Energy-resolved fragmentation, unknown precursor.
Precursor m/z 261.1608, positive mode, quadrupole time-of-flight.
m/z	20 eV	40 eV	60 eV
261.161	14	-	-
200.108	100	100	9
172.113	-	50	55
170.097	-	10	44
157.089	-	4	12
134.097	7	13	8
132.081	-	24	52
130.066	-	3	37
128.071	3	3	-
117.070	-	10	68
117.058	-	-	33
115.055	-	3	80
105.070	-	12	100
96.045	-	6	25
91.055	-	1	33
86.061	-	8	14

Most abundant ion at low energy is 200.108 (C13H14NO+); at high energy it is 105.070 (C8H9+).
adduct	[M+H]+
fragments	200.108 C13H14NO+; 172.113 C12H14N+; 170.097 C12H12N+; 157.089 C11H11N+; 134.097 C9H12N+; 132.081 C9H10N+; 130.066 C9H8N+; 117.070 C9H9+
formula	C15H20N2O2
name	2-(morpholin-2-yl)-1-(1,2,3,4-tetrahydroisoquinolin-2-yl)ethan-1-one
smiles	O=C(CC1CNCCO1)N1CCc2ccccc2C1
